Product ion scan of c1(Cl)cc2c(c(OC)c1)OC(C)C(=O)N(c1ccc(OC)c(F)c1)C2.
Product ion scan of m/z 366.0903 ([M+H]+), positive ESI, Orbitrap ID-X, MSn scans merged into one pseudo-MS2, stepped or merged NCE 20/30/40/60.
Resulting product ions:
84.0369  0.16
108.0569  0.13
125.0152  0.22
137.0634  0.17
139.0428  0.24
154.0662  0.70
165.0584  0.14
168.0819  0.46
171.0208  0.37
185.0364  0.29
196.0769  1.00
366.0898  0.55
